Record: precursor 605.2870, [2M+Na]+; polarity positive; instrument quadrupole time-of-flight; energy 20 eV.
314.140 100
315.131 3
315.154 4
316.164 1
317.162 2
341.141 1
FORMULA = C14H18FN5O
